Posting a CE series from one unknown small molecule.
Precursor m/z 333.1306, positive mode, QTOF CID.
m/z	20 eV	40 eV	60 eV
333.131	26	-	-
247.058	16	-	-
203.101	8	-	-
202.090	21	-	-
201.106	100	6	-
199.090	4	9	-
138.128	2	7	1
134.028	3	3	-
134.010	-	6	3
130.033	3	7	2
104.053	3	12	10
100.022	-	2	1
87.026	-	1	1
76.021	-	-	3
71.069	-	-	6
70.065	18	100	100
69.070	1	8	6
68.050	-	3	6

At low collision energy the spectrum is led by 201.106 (C9H17N2OS+); at high energy, 70.065 (C4H8N+) takes over.
Q: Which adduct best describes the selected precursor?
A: [M+H]+
Q: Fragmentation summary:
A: 247.058 C9H15N2O2S2+, 202.090 C9H16NO2S+, 201.106 C9H17N2OS+, 104.053 C4H10NS+, 70.065 C4H8N+
Q: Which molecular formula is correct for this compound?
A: C14H24N2O3S2
Q: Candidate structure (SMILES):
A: O=C(C1CCCN1S(=O)(=O)C1CCCC1)N1CCSCC1
